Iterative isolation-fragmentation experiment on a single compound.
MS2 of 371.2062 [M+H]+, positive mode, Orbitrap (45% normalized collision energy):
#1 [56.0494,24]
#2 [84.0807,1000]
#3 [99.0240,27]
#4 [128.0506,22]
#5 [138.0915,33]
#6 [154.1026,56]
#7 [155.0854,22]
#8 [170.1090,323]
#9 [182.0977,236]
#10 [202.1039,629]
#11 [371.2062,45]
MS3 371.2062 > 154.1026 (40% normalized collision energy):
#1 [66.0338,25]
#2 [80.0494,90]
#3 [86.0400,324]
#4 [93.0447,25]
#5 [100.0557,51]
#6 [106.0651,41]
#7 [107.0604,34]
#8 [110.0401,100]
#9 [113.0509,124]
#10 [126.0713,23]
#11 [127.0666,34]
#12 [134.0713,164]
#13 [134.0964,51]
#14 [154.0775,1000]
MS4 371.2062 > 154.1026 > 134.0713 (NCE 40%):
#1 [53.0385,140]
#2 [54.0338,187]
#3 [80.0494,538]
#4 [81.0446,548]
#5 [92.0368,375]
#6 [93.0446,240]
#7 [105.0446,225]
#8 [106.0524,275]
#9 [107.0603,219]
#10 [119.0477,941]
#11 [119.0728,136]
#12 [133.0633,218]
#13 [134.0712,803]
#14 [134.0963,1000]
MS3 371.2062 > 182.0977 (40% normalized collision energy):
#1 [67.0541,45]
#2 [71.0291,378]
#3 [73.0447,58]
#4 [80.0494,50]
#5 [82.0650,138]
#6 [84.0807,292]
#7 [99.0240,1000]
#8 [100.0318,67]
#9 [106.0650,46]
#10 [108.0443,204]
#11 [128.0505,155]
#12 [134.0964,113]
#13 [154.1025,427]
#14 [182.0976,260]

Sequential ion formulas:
C18H26F3N4O+ -(C9H13F2N3O)-> C9H13FN+
C18H26F3N4O+ -(C8H13F2N3)-> C10H13FNO+
Identify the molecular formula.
C18H25F3N4O
Report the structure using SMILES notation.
CC(C)c1ncnc(N(C)C2CCCN(C(=O)C3CC(F)(F)C3)C2)c1F
